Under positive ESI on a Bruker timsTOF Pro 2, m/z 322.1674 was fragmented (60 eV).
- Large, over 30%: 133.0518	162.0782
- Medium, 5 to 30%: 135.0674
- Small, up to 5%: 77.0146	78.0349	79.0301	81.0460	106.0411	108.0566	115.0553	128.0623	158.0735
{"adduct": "[M+H]+", "formula": "C18H19N5O", "smiles": "C1(c2cccc(OC)c2)=CCN(c2ncnc3c2cnn3C)CC1"}
